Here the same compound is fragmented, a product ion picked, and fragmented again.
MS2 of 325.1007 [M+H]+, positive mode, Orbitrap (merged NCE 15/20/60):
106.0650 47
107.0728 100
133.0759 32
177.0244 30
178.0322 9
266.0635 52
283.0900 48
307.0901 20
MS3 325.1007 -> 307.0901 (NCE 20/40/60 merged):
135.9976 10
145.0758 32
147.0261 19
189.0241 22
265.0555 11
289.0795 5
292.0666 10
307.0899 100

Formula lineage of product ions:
C18H17N2O2S+ -(H2O)-> C18H15N2OS+
Best-fit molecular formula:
C18H16N2O2S
Predicted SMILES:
CC(=O)Oc1c(C=NN(C)c2ccccc2)sc2ccccc12
